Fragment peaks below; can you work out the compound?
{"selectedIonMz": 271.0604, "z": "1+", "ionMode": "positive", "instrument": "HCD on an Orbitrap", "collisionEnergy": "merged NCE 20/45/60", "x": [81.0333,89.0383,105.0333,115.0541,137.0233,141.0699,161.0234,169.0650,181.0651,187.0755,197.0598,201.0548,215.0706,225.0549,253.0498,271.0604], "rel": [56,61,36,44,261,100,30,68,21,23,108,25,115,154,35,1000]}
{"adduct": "[M+H]+", "fragments": "253.0498 C15H9O4+; 225.0549 C14H9O3+; 81.0333 C5H5O+", "formula": "C15H10O5", "class": "Phenylpropanoids and polyketides > Flavonoids > Flavones", "groups": "phenol; benzene ring", "smiles": "O=c1cc(-c2ccc(O)c(O)c2)oc2cc(O)ccc12", "name": "7,3',4'-Trihydroxyflavone"}
